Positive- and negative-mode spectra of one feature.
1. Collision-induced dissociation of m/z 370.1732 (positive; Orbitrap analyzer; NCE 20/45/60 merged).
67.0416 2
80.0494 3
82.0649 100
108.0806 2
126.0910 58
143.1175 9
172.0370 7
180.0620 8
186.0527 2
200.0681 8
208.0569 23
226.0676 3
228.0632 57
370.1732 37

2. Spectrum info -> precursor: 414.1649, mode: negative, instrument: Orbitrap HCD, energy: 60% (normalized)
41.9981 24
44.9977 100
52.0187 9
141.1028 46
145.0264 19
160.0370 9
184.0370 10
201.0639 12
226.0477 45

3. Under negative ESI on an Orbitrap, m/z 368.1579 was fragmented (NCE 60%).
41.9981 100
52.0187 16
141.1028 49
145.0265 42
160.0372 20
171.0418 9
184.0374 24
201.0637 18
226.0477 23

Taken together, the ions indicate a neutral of 369.1659 from 370.1732 as [M+H]+; 369.1667 from 414.1649 as [M+HCOO]-; 369.1652 from 368.1579 as [M-H]-.
Q: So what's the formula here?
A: C18H22F3N3O2
Q: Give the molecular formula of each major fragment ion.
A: from the [M+H]+ precursor, 228.0632 C11H9F3NO+; 208.0569 C11H8F2NO+; 143.1175 C7H15N2O+; 126.0910 C7H12NO+; 82.0649 C5H8N+
Q: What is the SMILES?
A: O=C(CCC1CCNC1)NC1CC(=O)N(c2cccc(C(F)(F)F)c2)C1
